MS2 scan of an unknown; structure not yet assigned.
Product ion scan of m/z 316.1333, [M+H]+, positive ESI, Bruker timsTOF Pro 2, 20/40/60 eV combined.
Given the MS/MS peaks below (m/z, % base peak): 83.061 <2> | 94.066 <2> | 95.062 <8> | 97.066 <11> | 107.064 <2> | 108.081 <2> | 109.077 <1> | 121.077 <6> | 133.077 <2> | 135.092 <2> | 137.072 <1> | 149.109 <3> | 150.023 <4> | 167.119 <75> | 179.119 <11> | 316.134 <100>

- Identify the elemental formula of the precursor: C13H22N3O4S+
- Interpreted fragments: 179.119 C10H15N2O+, 167.119 C9H15N2O+, 121.077 C7H9N2+, 97.066 C6H9O+, 95.062 C5H7N2+
- Molecular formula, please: C13H21N3O4S
- Any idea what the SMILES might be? O=S(=O)(NCC1CCCOC1c1ccnn1C)C1COC1
- Substance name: N-{[(2R,3S)-2-(1-methyl-1H-pyrazol-5-yl)oxan-3-yl]methyl}oxetane-3-sulfonamide
